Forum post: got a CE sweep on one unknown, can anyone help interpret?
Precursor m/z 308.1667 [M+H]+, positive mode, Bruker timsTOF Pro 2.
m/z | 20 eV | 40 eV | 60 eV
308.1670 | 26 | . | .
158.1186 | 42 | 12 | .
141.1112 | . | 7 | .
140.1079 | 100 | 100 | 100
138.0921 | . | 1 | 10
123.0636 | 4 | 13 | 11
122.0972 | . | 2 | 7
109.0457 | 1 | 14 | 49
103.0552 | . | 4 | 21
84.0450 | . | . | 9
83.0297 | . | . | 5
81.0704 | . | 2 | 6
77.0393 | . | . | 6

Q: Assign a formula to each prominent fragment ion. 158.1186 C8H16NO2+; 140.1079 C8H14NO+; 109.0457 C7H6F+
Empirical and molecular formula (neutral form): C17H22FNO3
Structure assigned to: 3-{1-[3-(4-fluorophenyl)propanoyl]piperidin-2-yl}propanoic acid
Give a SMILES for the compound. O=C(O)CCC1CCCCN1C(=O)CCc1ccc(F)cc1
